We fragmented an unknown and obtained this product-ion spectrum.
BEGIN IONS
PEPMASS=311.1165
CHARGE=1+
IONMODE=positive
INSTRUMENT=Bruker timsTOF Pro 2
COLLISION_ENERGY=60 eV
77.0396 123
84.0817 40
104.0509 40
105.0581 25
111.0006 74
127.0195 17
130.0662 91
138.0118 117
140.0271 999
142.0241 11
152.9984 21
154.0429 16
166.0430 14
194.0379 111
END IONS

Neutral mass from [M+H]+: 311.1165 - 1.0073 = 310.1092 Da.
Accurate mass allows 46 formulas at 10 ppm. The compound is C15H19ClN2O3 (+2.6 ppm, 7 rings plus double bonds).
So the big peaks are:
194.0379 C10H9ClNO+, loss of C5H11NO2
140.0271 C7H7ClN+, loss of C8H13NO3
138.0118 C7H5ClN+, loss of C8H15NO3
130.0662 C9H8N+, loss of C6H12ClNO3
77.0396 C6H5+, loss of C9H15ClN2O3; phenyl
Fragment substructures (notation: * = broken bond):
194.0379 *C1CCN(c2ccccc2Cl)C1=O
140.0271 *CN(*)c1ccccc1Cl
138.0118 *CN(*)c1ccccc1Cl
77.0396 *c1ccccc1*
Answer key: methyl 2-{[1-(2-chlorophenyl)-2-oxopyrrolidin-3-yl]amino}butanoate (C15H19ClN2O3); SMILES CCC(NC1CCN(c2ccccc2Cl)C1=O)C(=O)OC
Other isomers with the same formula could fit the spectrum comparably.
